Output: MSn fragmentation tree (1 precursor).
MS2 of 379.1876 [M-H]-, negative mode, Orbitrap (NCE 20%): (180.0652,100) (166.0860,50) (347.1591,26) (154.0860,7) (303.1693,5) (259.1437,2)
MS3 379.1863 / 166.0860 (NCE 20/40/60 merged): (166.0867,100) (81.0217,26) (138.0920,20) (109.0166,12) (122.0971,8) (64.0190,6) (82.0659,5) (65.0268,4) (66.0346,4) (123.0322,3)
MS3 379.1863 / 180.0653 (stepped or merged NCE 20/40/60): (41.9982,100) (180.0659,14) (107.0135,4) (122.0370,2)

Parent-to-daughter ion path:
C19H27N2O6-, minus C10H17NO3 gives C9H10NO3-
1. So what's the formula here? C19H28N2O6
2. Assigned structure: COC(=O)C(CC(C)C)NC(=O)CCNC(=O)c1ccc(OC)c(OC)c1
